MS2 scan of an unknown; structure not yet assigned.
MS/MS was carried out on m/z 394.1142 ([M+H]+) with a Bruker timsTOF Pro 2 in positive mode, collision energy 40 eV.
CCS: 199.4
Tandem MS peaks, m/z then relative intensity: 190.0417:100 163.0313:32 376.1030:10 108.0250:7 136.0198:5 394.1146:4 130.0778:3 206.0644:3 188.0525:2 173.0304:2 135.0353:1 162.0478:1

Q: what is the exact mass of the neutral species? 393.1060. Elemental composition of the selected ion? C20H17FN5OS+. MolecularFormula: C20H16FN5OS. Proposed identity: 3-fluoro-N-[5-methyl-4-(4-methylphenyl)-1,3-thiazol-2-yl]-4-(1H-1,2,4-triazol-1-yl)benzamide. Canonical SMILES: Cc1ccc(-c2nc(NC(=O)c3ccc(-n4cncn4)c(F)c3)sc2C)cc1.
